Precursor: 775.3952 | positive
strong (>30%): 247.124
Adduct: [2M+H]+
Formula: C24H25N3O2
Fragments: 247.124 C17H15N2+
Smiles: Cc1ccc(-c2nn(-c3ccccc3)cc2CNC2CC3(C2)CC3C(=O)O)cc1
Instrument: Bruker timsTOF Pro 2
Collision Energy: 60 eV
Ccs: 274.6
